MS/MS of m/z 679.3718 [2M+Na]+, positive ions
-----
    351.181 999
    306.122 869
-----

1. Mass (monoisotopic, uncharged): 328.1899
2. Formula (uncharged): C18H24N4O2
3. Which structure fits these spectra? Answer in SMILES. CCNC(=O)c1cccc(C)c1OCc1nnc2n1CCCCC2
4. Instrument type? Bruker timsTOF Pro 2
5. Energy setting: 60 eV
6. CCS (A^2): 261.2
